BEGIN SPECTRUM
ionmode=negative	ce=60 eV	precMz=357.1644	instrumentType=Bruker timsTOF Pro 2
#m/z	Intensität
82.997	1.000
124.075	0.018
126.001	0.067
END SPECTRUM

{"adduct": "[M-H]-", "formula": "C20H26N2O2S", "fragments": "126.001 C5H4NOS-; 82.997 C4H3S-", "rdbe": "9", "smiles": "O=C(NC1CCC2CCN(C(=O)C3CC34CCC4)C1C2)c1ccsc1", "name": "N-(2-{spiro[2.3]hexane-1-carbonyl}-2-azabicyclo[3.3.1]nonan-8-yl)thiophene-3-carboxamide"}
